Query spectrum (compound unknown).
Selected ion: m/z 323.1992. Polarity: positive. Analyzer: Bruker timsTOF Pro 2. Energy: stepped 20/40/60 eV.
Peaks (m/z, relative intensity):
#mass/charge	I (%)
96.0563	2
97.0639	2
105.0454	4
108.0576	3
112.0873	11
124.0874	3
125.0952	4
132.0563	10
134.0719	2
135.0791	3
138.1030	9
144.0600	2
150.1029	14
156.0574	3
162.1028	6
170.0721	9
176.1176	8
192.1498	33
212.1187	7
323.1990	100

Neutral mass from [M+H]+: 323.1992 - 1.0073 = 322.1919 Da.
Considering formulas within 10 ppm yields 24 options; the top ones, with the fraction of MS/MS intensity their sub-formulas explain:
C15H23FN6O +0.6 ppm, 87%
C17H27ClN4 -1.6 ppm, 87%
C18H22N6 +4.1 ppm, 94%
C18H22N6 was retained as the molecular formula: +4.1 ppm, RDBE 11, best fragment agreement.
Proposed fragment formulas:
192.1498 C11H18N3+, loss of C7H5N3
170.0721 C10H8N3+, loss of C8H15N3
150.1029 C8H12N3+, loss of C10H11N3
132.0563 C7H6N3+, loss of C11H17N3
112.0873 C5H10N3+, loss of C13H13N3
Bond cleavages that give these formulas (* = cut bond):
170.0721 *C1CN(c2ccc(C#N)nc2)CC1*
112.0873 *c1nc(C(C)C)n[nH]1
Match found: C18H22N6 / c1(C2CN(c3ccc(C#N)nc3)CC2C2CC2)nc(C(C)C)n[nH]1
